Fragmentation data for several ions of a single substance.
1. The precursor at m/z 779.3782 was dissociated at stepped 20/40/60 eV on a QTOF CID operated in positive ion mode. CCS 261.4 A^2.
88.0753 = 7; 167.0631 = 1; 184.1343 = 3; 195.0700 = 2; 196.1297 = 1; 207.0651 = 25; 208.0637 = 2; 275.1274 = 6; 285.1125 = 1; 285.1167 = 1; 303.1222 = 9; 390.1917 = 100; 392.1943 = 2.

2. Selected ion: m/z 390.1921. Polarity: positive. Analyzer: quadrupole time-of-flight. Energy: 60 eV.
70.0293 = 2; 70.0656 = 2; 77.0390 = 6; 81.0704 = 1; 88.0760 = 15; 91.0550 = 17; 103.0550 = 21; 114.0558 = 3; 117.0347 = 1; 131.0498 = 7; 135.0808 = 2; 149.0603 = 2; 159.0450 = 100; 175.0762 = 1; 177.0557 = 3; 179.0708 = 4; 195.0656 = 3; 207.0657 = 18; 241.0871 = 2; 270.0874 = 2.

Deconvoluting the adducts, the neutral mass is 389.1855 from 779.3782 as [2M+H]+; 389.1848 from 390.1921 as [M+H]+.
{"formula": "C21H27NO6", "fragments": "from the [M+H]+ precursor, 207.0657 C11H11O4+; 159.0450 C10H7O2+; 103.0550 C8H7+; 91.0550 C7H7+; 88.0760 C4H10NO+", "smiles": "COc1c(C)c2c(c(O)c1CC=C(C)CCC(=O)N1CCOCC1)C(=O)OC2"}
